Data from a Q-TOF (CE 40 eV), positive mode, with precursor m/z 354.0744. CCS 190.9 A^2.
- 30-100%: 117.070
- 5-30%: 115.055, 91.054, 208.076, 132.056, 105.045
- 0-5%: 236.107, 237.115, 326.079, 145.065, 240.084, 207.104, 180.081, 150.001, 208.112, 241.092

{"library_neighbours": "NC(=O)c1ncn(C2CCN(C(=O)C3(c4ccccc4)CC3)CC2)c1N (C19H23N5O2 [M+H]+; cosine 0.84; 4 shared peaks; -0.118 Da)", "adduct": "[M+H]+", "formula": "C18H15N3OS2", "precursor_ion": "C18H16N3OS2+", "fragments": "117.070 C9H9+; 115.055 C9H7+; 91.054 C7H7+", "rdbe": "13", "groups": "amide; benzene ring", "smiles": "O=C(Nc1ccc(Sc2nncs2)cc1)C1(c2ccccc2)CC1"}
